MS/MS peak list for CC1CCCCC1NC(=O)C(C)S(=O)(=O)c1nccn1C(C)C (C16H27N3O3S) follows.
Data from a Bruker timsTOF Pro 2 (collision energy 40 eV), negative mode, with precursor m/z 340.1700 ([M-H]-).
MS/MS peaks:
+++, above 30% of base peak at m/z 159.023 [C5H7N2O2S-].
++, 5-30% at m/z 129.984 [C3H2N2O2S-] 130.992 [C3H3N2O2S-] 182.119.
+, below 5% at m/z 67.030 [C3H3N2-] 82.017 93.001 [C2H5O2S-] 109.077 [C6H9N2-] 173.039 [C6H9N2O2S-].
CCS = 182.0
